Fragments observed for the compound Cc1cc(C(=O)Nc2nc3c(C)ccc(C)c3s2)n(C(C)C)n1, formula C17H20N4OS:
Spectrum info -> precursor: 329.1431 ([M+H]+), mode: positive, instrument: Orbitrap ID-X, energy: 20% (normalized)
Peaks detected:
m/z	Relative	assignment
109.0399	3	C5H5N2O+
125.1074	3	C7H13N2+
151.0867	38	C8H11N2O+
179.0639	5	C9H11N2S+
205.0433	21	C10H9N2OS+
287.0966	23	C14H15N4OS+
329.1434	100	C17H21N4OS+
